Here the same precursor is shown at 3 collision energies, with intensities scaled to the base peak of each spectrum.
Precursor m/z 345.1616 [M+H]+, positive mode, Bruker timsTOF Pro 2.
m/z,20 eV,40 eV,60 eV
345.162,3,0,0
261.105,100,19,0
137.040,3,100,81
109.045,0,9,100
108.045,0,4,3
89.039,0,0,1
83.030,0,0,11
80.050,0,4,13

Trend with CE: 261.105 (C14H14FN2O2+) dominant early, 109.045 (C7H6F+) dominant late.
Formula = C19H21FN2O3
Smiles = Cc1ccc(C(=O)NCc2ccnc(OC3CCOCC3)c2)cc1F
